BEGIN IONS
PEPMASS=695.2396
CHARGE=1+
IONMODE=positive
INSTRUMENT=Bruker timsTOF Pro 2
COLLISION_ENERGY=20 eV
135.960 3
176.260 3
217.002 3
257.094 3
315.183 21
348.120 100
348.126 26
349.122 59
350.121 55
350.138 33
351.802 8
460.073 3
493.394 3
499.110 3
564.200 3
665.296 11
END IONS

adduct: [2M+H]+
formula: C16H18ClN5O2
